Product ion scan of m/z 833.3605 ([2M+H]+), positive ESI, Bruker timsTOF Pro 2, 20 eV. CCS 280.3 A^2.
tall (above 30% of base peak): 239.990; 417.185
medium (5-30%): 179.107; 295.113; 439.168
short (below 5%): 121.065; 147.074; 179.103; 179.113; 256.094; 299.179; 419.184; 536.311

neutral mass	416.1770
formula	C22H28N2O4S
rdbe	10
class	Organoheterocyclic compounds / Piperidines
name	N-(4-methoxybenzyl)-1-[(2-methylbenzyl)sulfonyl]piperidine-4-carboxamide
smiles	COc1ccc(CNC(=O)C2CCN(S(=O)(=O)Cc3ccccc3C)CC2)cc1
